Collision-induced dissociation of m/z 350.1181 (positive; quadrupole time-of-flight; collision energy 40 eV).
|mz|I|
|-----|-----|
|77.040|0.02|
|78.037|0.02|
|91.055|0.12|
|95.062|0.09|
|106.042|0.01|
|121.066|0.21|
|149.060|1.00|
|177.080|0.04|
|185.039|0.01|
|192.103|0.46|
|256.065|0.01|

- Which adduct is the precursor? [M+H]+
- Formula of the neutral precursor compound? C16H19N3O4S
- Peak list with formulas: 192.103 C11H14NO2+, 149.060 C9H9O2+, 121.066 C8H9O+
- Best-matching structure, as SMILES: COc1cc(C(=O)NCCS(=O)(=O)Nc2ccccn2)ccc1C
